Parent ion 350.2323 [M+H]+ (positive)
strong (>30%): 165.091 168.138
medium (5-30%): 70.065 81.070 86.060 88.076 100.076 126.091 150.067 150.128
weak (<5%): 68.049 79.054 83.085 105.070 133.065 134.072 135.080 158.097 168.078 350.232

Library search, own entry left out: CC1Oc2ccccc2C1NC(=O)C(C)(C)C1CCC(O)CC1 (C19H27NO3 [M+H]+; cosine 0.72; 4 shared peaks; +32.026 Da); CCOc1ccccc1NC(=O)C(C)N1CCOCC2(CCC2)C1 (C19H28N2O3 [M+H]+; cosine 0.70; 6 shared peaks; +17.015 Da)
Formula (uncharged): C20H31NO4
For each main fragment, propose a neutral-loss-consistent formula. 168.138 C10H18NO+, 165.091 C10H13O2+, 150.128 C10H16N+, 150.067 C9H10O2+, 100.076 C5H10NO+, 86.060 C4H8NO+, 81.070 C6H9+, 70.065 C4H8N+
Compound: Vernakalant
SMILES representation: COc1ccc(CCOC2CCCCC2N2CCC(O)C2)cc1OC
Instrument: Orbitrap ID-X
CE: NCE 45%
